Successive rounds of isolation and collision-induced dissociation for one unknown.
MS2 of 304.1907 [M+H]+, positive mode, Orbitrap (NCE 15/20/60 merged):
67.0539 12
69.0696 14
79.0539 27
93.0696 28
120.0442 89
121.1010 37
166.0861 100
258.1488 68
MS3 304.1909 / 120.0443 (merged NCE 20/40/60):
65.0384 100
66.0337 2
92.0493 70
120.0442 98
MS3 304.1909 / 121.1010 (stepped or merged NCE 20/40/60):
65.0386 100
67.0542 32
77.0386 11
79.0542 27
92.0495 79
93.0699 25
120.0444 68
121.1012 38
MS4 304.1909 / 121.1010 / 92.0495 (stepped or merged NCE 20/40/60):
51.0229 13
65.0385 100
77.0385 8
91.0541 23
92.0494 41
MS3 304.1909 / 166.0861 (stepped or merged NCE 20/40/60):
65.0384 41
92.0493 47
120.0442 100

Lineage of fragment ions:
C18H26NO3+, minus C11H20O2 gives C7H6NO+
C18H26NO3+, minus C9H13NO3 gives C9H13+
C18H26NO3+, minus C9H14O gives C9H12NO2+
Predicted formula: C18H25NO3
Assigned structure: CCOC(=O)c1ccccc1NC(=O)CCC1CCCCC1
